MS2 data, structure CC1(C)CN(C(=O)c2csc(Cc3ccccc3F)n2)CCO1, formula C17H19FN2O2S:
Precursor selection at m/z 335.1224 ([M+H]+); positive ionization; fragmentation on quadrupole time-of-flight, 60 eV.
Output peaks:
152.0100 100
109.0456 72
220.0239 22
141.0177 14
192.0283 9
191.0209 8
165.0181 5
148.0564 4
83.0301 3
159.0488 3
134.0407 3
Collision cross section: 177.7
